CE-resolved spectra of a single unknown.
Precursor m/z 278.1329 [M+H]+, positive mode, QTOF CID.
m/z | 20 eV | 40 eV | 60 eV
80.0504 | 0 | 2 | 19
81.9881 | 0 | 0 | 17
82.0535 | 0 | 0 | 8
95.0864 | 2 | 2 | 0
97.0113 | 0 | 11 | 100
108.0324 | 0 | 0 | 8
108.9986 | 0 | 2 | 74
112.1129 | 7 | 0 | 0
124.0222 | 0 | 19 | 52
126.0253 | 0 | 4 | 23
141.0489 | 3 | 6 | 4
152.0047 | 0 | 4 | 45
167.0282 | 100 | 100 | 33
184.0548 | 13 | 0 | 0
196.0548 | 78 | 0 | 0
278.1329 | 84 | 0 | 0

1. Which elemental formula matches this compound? C14H19N3OS
2. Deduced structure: CSc1ccc(NC(=O)N2CC3C(C2)C3(C)C)nc1
